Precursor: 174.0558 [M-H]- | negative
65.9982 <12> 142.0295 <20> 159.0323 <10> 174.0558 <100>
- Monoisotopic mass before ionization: 175.0633
- Possible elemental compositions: C10H9NO2 (-1.4 ppm), C5H10ClN5 (+3.4 ppm)
- Which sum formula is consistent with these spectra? C10H9NO2
- Which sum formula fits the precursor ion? C10H8NO2-
- What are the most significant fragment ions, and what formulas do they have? 159.0323 C9H5NO2-, 142.0295 C9H4NO-
- Which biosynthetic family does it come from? Alkaloids; Tryptophan alkaloids
- Which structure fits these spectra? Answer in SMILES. C(=O)(OC)c1c[nH]c2ccccc12
- What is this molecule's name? Methyl indole-3-carboxylate
- Known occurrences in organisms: Aristolochia kaempferi, Aristolochia cucurbitifolia
- Which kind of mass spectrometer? Orbitrap ID-X
- Energy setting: NCE 20/45/60 merged
